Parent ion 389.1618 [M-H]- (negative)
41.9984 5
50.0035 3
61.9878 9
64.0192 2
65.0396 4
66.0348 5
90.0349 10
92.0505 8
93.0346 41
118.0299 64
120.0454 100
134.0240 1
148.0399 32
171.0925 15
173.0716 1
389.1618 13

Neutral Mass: 390.1692
Formula: C22H22N4O3
Smiles: Cc1nn(CCNC(=O)Cn2c(=O)oc3ccccc32)c(C)c1-c1ccccc1
Instrument: Orbitrap ID-X, MSn scans merged into one pseudo-MS2
Collision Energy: stepped or merged NCE 20/30/40/60
